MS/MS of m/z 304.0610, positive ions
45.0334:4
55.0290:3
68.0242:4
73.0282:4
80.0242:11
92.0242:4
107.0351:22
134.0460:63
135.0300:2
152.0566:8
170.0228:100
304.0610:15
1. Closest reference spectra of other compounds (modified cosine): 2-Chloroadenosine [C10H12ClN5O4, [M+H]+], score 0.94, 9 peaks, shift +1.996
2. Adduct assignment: [M+H]+
3. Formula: C10H11ClFN5O3
4. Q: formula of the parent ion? C10H12ClFN5O3+
5. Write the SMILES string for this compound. c1(N)nc(Cl)nc2c1ncn2C1OC(CO)C(O)C1F
6. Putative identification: Clofarabine
7. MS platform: Orbitrap ID-X, MSn scans merged into one pseudo-MS2
8. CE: stepped or merged NCE 20/30/40/60
